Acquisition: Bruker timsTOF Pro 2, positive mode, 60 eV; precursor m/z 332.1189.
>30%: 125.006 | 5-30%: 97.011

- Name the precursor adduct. [M+H]+
- Formula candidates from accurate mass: C20H14FN3O (-1.4 ppm), C11H20ClF2N3O4 (+1.8 ppm), C9H19F2N5O4S (-2.9 ppm), C15H17N5O2S (+4.0 ppm), C11H21Cl2F2N5 (-7.8 ppm); 59 CHNOPSFCl formulas within 10 ppm
- Which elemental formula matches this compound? C15H17N5O2S
- Which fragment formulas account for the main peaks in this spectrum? 125.006 C6H5OS+, 97.011 C5H5S+
- Which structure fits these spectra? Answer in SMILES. Cc1ccc(C(=O)N2CCN(c3cc(C(N)=O)ncn3)CC2)s1
